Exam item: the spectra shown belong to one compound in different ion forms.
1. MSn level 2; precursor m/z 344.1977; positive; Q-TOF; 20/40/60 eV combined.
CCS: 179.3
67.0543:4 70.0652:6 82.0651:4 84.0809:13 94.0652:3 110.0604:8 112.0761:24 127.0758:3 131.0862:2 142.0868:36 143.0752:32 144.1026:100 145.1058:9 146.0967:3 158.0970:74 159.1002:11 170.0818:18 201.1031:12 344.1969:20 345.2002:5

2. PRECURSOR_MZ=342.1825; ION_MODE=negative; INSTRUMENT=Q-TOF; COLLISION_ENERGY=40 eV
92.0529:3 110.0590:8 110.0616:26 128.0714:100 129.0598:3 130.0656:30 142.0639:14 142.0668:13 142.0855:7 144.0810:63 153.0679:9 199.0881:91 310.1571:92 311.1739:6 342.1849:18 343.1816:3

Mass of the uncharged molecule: 343.1904 from 344.1977 as [M+H]+, 343.1898 from 342.1825 as [M-H]-.
Formula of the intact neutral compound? C19H25N3O3. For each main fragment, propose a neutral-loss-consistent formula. from the [M+H]+ precursor, 158.0970 C11H12N+, 144.1026 C7H14NO2+, 143.0752 C10H9N+, 142.0868 C7H12NO2+, 112.0761 C6H10NO+. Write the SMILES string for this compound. C(Cc1c[nH]c2c(C)cccc12)NC(=O)N1CCC(C(=O)OC)CC1. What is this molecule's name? methyl 1-{[2-(7-methyl-1H-indol-3-yl)ethyl]carbamoyl}piperidine-4-carboxylate.
